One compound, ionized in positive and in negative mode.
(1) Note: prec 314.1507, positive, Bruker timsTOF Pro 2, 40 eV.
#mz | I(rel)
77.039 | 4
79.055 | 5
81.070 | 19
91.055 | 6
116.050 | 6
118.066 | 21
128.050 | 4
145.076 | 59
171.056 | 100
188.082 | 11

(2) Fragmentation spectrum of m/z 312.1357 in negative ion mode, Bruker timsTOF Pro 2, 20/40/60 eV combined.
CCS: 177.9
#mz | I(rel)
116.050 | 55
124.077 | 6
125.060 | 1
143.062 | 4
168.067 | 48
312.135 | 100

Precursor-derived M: 313.1434 from 314.1507 as [M+H]+, 313.1430 from 312.1357 as [M-H]-.
{"formula": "C17H19N3O3", "fragments": "from the [M-H]- precursor, 168.067 C8H10NO3-; 143.062 C9H7N2-; 124.077 C7H10NO-", "smiles": "O=C(NC1CCC(C(=O)O)CC1)c1ccnn1-c1ccccc1", "name": "4-(1-phenyl-1H-pyrazole-5-amido)cyclohexane-1-carboxylic acid"}
